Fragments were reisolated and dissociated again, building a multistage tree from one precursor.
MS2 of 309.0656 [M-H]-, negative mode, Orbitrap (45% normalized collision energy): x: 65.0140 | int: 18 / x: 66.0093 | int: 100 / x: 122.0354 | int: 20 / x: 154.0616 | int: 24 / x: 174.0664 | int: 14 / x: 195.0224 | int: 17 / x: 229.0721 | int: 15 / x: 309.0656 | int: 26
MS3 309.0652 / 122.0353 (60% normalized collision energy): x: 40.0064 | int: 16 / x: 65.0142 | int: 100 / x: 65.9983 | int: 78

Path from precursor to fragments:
C12H13N4O4S-, minus C7H9NO3S gives C5H4N3O-
FORMULA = C12H14N4O4S
SMILES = COc1cc(NS(=O)(=O)c2ccc(N)cc2)nc(OC)n1
NAME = sulfadimethoxine
